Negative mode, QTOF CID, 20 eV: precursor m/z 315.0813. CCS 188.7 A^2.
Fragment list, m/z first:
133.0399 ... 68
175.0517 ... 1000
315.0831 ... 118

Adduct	[M-H]-
Formula	C16H16N2O3S
Smiles	CC(=O)Nc1cccc(NC(=O)c2cc3c(s2)CCOC3)c1
